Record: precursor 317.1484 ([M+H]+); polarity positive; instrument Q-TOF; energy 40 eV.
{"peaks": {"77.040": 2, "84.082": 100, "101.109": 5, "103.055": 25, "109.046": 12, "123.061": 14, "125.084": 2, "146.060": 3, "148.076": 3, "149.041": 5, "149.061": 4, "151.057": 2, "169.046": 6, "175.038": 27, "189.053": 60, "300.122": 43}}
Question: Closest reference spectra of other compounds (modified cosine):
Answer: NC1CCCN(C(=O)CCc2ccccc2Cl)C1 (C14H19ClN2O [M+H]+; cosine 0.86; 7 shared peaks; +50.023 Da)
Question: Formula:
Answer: C15H19F3N2O2
Question: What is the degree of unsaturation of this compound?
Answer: 6
Question: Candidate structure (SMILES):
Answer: C(=O)(CCc1ccccc1OC(F)(F)F)N1CCCC1CN
